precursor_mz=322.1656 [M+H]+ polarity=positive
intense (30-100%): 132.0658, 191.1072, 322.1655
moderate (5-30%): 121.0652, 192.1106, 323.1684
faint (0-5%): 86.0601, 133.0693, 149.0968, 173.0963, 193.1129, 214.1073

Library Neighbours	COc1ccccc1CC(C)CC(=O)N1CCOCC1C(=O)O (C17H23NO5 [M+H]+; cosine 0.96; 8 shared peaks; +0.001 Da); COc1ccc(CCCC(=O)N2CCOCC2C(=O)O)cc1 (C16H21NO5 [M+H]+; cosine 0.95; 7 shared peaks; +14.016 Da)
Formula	C17H23NO5
Groups	carboxylic acid; amide; methoxy; benzene ring; morpholine
Name	4-[4-(2-methoxyphenyl)-3-methylbutanoyl]morpholine-2-carboxylic acid
Smiles	COc1ccccc1CC(C)CC(=O)N1CCOC(C(=O)O)C1
Instrument	Bruker timsTOF Pro 2
Collision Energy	20 eV
Ccs	172.9
